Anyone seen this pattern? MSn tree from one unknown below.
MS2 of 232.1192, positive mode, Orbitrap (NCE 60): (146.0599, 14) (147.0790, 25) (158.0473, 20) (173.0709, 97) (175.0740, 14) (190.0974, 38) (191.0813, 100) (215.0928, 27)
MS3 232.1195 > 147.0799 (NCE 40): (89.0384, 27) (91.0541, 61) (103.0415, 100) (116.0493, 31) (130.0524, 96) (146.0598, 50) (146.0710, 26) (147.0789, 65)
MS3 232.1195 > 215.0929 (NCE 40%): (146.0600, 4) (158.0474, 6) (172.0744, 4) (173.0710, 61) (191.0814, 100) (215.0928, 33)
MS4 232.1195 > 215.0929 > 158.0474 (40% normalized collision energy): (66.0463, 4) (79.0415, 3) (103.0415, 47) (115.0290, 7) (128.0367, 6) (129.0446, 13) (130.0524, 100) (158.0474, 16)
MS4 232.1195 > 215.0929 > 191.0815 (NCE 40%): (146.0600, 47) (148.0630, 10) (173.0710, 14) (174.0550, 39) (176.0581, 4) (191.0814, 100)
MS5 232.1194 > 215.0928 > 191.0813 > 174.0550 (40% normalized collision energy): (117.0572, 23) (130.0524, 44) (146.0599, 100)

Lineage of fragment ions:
C11H14N5O+ -(H3N)-> C11H11N4O+ -(C2H5N2)-> C9H6N2O+
{"adduct": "[M+H]+", "formula": "C11H13N5O", "class": "Benzodiazines", "smiles": "COc1ccc2c(C)nc(N=C(N)N)nc2c1", "name": "MPO-IN-28"}
